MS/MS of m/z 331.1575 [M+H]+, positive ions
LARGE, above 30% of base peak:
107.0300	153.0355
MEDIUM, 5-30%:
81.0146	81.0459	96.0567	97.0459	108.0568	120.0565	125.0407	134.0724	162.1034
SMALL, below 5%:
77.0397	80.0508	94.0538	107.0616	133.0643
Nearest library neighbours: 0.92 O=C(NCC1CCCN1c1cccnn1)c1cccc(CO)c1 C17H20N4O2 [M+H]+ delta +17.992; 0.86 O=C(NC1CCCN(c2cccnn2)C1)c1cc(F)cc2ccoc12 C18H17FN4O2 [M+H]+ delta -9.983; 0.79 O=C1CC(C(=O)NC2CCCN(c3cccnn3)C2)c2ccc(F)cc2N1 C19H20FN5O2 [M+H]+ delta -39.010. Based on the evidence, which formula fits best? C17H19FN4O2. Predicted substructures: amide, alcohol, benzene ring, piperidine, aryl fluoride. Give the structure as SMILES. O=C(NC1CCCN(c2cccnn2)C1)c1ccc(CO)c(F)c1. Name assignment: 3-fluoro-4-(hydroxymethyl)-N-[1-(pyridazin-3-yl)piperidin-3-yl]benzamide. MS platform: Bruker timsTOF Pro 2. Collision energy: 60 eV. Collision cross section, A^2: 179.3.
